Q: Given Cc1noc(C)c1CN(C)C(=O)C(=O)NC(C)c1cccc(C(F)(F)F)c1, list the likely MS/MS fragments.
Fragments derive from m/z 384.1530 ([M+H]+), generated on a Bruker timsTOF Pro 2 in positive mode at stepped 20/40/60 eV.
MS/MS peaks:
68.050 (26), 82.066 (3), 110.061 (100), 115.051 (2), 133.045 (15), 153.052 (13), 173.058 (11), 196.056 (2), 364.148 (18), 384.153 (26)
